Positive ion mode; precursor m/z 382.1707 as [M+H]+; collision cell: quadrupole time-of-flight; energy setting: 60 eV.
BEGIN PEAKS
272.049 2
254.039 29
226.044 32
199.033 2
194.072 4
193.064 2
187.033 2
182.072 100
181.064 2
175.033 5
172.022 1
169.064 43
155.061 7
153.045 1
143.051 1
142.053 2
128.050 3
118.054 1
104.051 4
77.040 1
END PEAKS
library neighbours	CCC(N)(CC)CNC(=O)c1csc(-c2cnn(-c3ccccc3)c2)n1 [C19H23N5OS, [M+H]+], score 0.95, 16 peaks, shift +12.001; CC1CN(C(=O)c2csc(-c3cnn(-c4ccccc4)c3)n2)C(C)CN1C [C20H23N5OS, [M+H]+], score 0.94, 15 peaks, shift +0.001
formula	C20H23N5OS
name	1-{1-[2-(1-phenyl-1H-pyrazol-4-yl)-1,3-thiazole-4-carbonyl]piperidin-3-yl}ethan-1-amine
smiles	CC(N)C1CCCN(C(=O)c2csc(-c3cnn(-c4ccccc4)c3)n2)C1
